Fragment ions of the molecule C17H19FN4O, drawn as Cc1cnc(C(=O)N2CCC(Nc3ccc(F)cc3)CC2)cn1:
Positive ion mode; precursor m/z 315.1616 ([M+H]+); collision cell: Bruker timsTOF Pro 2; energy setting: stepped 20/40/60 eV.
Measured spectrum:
MAJOR [above 30% of base peak]: 84.081 93.045 121.040 204.114 315.163 | MODERATE [5-30%]: 66.034 150.067 232.089
